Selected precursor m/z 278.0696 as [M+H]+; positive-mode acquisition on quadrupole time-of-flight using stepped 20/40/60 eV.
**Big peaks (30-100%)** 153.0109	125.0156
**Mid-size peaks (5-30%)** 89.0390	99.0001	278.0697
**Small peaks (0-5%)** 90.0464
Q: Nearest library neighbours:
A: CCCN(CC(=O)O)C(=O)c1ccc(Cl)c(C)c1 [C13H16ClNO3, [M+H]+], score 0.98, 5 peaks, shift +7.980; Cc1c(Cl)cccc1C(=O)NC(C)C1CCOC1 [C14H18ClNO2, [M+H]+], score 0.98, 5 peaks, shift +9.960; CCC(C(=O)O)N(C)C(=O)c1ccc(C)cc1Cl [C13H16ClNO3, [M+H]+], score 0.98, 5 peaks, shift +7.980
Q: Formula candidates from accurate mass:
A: C5H14Cl2FN7O (+0.8 ppm), C13H12ClN3O2 (+1.9 ppm), C12H12N3O3P (+2.5 ppm); 38 CHNOPSFCl formulas within 10 ppm
Q: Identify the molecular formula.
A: C13H12ClN3O2
Q: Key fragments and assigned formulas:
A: 153.0109 C8H6ClO+, 125.0156 C7H6Cl+, 89.0390 C7H5+
Q: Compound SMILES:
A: Cc1cc(NC(=O)c2cccc(C)c2Cl)nc(=O)[nH]1
